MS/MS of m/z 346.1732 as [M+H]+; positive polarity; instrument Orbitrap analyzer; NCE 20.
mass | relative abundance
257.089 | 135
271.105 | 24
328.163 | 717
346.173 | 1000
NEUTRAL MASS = 345.1664
CANDIDATE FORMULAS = C16H22F3N3O2 (-1.4 ppm), C12H29FN3O3PS (+2.3 ppm), C11H25F2N5O3S (+3.8 ppm), C11H20FN9O3 (-4.0 ppm); 21 CHNOPSFCl formulas within 5 ppm
FORMULA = C16H22F3N3O2
PRECURSOR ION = C16H23F3N3O2+
FRAGMENTS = 328.163 C16H21F3N3O+, 257.089 C12H12F3N2O+
GROUPS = amide, alcohol, tertiary amine, pyridine, piperazine, trifluoromethyl
SMILES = CC1CN(C(=O)c2ccncc2C(F)(F)F)CCN1CC(C)(C)O
